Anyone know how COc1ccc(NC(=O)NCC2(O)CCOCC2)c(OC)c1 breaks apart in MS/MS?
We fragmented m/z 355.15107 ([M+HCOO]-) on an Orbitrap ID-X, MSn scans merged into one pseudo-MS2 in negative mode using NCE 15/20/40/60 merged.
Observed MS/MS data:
# ProductMz,Abundance,annotation
41.99833,100,CNO-
156.06594,82,C7H10NO3-
44.99767,55,
309.14485,52,C15H21N2O5-
122.02475,49,
137.04807,18,C7H7NO2-
41.00313,3,C2HO-
355.15025,2,
